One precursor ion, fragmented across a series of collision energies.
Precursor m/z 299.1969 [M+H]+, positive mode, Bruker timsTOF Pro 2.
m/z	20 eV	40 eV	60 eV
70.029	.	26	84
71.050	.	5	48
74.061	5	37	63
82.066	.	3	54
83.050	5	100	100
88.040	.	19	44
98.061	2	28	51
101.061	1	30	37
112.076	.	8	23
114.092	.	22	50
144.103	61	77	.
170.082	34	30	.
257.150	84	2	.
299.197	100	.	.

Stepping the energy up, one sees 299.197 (C15H27N2O4+) lose its lead to 83.050 (C5H7O+).
Q: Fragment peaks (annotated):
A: 257.150 C12H21N2O4+; 170.082 C8H12NO3+; 144.103 C7H14NO2+; 114.092 C6H12NO+; 112.076 C6H10NO+; 101.061 C5H9O2+; 98.061 C5H8NO+; 88.040 C3H6NO2+
Q: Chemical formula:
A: C15H26N2O4
Q: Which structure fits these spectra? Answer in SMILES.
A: O=C(NC1CC(OC(C)C)C1)N1CCOC2(CCOC2)C1
